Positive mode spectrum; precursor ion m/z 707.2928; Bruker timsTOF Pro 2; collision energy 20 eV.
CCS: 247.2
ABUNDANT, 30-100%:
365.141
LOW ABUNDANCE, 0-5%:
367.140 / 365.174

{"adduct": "[2M+Na]+", "neutral_mass": "342.1514", "formula": "C18H22N4OS", "fragments": "365.141 C18H22N4NaOS+"}
